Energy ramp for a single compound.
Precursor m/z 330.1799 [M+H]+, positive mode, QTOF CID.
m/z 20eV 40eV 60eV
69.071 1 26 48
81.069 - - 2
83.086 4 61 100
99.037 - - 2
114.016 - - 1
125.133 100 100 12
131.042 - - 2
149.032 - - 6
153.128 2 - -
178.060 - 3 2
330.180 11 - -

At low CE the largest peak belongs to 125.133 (C9H17+); by high CE, 83.086 (C6H11+) is largest.
fragments	125.133 C9H17+, 83.086 C6H11+, 69.071 C5H9+
formula	C16H22F3N3O
smiles	C1CC(C)(C(=O)NCc2nccc(C(F)(F)F)n2)C(C)(C)C1C
name	(1R,3S)-1,2,2,3-tetramethyl-N-{[4-(trifluoromethyl)pyrimidin-2-yl]methyl}cyclopentane-1-carboxamide
